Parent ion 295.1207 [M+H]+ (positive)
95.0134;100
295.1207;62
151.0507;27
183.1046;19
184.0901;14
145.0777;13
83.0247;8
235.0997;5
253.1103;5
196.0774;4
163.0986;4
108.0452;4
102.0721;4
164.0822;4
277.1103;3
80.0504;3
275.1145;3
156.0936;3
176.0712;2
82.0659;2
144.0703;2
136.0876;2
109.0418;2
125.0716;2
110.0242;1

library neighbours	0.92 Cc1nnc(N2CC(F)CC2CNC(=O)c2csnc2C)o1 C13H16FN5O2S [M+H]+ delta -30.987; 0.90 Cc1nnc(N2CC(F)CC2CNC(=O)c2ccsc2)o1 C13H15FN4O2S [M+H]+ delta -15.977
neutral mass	294.1128
formula	C13H15FN4O3
fragments	253.1103 C11H14FN4O2+, 235.0997 C11H12FN4O+, 196.0774 C10H11FNO2+, 184.0901 C8H11FN3O+, 183.1046 C8H12FN4+, 151.0507 C7H7N2O2+, 145.0777 C6H10FN2O+, 102.0721 C5H9FN+
smiles	Cc1nnc(N2CC(F)CC2CNC(=O)c2ccoc2)o1
instrument	Bruker timsTOF Pro 2
collision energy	20/40/60 eV combined
ccs	165.0
